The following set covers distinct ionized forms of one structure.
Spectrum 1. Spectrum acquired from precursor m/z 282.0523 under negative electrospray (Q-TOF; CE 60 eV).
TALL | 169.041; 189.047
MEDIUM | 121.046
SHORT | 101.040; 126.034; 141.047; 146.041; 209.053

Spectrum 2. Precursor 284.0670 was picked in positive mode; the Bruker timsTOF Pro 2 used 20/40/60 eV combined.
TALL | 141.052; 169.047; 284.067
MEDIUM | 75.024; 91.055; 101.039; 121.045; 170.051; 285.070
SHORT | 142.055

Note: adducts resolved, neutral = 283.0596 from 282.0523 as [M-H]-, 283.0597 from 284.0670 as [M+H]+.
1. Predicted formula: C12H11F2N3OS
2. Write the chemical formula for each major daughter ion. from the [M+H]+ precursor, 169.047 C9H7F2O+; 141.052 C8H7F2+
3. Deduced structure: Cc1nsc(NC(=O)c2ccc(C(C)(F)F)cc2)n1
